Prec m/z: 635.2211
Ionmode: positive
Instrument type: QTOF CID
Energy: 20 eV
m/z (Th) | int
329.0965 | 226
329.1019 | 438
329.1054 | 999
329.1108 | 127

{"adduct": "[2M+Na]+", "neutral_mass": "306.1150", "formula": "C14H18N4O2S", "rdbe": "8"}
